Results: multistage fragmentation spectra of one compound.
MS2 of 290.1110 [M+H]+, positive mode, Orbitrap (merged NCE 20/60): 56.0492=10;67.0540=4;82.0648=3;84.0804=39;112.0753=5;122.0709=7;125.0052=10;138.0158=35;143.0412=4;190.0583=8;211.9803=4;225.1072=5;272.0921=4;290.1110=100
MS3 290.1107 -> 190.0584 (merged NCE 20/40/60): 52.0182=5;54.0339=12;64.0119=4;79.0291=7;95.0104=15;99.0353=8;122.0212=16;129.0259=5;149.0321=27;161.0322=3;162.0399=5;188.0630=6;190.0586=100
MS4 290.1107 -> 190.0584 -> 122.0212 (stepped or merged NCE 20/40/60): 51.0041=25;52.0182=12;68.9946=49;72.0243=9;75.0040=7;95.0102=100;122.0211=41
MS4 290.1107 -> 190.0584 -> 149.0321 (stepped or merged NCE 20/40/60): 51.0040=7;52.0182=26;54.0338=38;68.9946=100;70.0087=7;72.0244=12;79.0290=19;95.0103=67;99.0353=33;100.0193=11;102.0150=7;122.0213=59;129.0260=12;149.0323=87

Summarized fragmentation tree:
C12H15F3N3O2+ -(C5H8O2)-> C7H7F3N3+ -(C2H3N)-> C5H4F3N2+
Q: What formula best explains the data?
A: C12H14F3N3O2
Q: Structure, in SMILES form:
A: c1(C(F)(F)F)cc(N2CCCC(C(=O)O)C2)nc(C)n1
Q: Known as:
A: (3R)-1-[2-methyl-6-(trifluoromethyl)pyrimidin-4-yl]piperidine-3-carboxylic acid
